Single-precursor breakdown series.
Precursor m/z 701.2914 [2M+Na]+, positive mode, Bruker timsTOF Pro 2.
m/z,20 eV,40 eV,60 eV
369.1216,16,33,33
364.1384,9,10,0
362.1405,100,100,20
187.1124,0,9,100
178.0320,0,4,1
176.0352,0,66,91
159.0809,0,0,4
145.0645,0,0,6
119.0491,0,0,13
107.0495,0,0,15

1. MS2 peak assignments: 362.1405 C17H25NNaO4S+, 176.0352 C4H11NNaO3S+, 119.0491 C8H7O+, 107.0495 C7H7O+
2. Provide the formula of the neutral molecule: C17H25NO4S
3. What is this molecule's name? N-{3,4-dihydrospiro[1-benzopyran-2,1'-cyclopentan]-4-yl}-2-methoxypropane-1-sulfonamide
4. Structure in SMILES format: O=S(=O)(CC(C)OC)NC1CC2(CCCC2)Oc2ccccc21
